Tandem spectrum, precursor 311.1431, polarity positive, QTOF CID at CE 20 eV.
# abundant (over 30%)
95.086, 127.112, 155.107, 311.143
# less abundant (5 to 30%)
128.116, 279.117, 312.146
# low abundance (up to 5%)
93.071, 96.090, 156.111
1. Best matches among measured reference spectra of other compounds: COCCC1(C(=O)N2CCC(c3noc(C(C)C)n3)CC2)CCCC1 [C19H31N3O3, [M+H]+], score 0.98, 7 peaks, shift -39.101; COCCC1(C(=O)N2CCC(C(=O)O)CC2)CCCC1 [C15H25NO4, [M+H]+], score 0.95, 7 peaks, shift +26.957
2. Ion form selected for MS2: [M+H]+
3. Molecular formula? C15H22N2O3S
4. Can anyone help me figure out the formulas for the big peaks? 279.117 C14H19N2O2S+; 155.107 C9H15O2+; 127.112 C8H15O+; 95.086 C7H11+
5. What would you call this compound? 1-(2-methoxyethyl)-N-{4H,6H,7H-pyrano[4,3-d][1,3]thiazol-2-yl}cyclopentane-1-carboxamide
6. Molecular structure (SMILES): COCCC1(C(=O)Nc2nc3c(s2)COCC3)CCCC1
